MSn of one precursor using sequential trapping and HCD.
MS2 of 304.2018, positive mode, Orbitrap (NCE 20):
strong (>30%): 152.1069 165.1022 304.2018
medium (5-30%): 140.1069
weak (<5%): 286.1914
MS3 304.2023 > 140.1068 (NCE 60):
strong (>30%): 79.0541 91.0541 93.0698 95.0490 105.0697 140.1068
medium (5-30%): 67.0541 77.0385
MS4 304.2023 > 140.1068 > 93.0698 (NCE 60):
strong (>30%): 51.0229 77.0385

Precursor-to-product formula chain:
C17H26N3O2+ -(C9H12N2O)-> C8H14NO+ -(CH5NO)-> C7H9+
- Ion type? [M+H]+
- Formula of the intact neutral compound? C17H25N3O2
- Tentative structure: O1CCC(CN2CC3CC4CC3C2C4O)C1c1ccnn1C
